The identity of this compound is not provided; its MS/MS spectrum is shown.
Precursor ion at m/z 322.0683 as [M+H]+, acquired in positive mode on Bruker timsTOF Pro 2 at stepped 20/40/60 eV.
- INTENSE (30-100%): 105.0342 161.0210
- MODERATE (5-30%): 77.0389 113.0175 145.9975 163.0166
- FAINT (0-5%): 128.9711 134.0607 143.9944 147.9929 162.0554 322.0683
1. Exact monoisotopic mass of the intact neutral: 321.0606
2. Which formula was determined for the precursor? C14H16N3O2S2+
3. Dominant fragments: 161.0210 C5H9N2S2+; 145.9975 C4H6N2S2+; 105.0342 C7H5O+
4. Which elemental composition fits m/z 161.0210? C5H9N2S2+
5. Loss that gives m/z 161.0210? C9H7NO2
6. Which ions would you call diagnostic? 105.0342 = benzoyl; 77.0389 = phenyl
7. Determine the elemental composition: C14H15N3O2S2
8. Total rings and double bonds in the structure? 9
9. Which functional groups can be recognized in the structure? amide, thioether, benzene ring, thiazole
10. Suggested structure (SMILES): CSc1sc(NC(=O)CNC(=O)c2ccccc2)nc1C
